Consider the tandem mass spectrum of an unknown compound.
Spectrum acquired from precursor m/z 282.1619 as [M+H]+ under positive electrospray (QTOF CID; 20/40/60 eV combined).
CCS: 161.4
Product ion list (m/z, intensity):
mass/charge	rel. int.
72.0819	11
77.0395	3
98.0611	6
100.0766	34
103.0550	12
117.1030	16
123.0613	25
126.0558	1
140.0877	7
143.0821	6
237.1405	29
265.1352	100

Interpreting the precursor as [M+H]+ gives M = 282.1619 - 1.0073, i.e. 281.1546 Da.
Against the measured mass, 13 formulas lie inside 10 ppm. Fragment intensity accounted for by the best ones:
C14H20FN3O2 +2.4 ppm, 100%
C17H19N3O +6.4 ppm, 84%
C7H17F2N9O +7.9 ppm, 96%
Evidence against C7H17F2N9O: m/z 126.0558 is matched only by C6H8NO2+ from C14H20FN3O2.
Of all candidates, C14H20FN3O2 explains the product ions best (+2.4 ppm, RDBE 6).
How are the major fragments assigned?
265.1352 C14H18FN2O2+, loss of ammonia (H3N)
237.1405 C13H18FN2O+, loss of formamide (or NH3 + CO) (CH3NO)
143.0821 C6H11N2O2+, loss of C8H10FN
140.0877 C8H11FN+, loss of C6H10N2O2
123.0613 C8H8F+, loss of C6H13N3O2
117.1030 C5H13N2O+, loss of C9H8FNO
100.0766 C5H10NO+, loss of C9H11FN2O
98.0611 C5H8NO+, loss of C9H13FN2O
72.0819 C4H10N+, loss of C10H11FN2O2
Substructure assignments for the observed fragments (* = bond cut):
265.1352 *C(=O)C(C)(C)CNC(=O)NCCc1ccc(F)cc1
237.1405 *C(C)(C)CNC(=O)NCCc1ccc(F)cc1
143.0821 *C(=O)NCC(C)(C)C(N)=O
140.0877 *NCCc1ccc(F)cc1
These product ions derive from c1cc(F)ccc1CCNC(=O)NCC(C)(C)C(N)=O, molecular formula C14H20FN3O2.
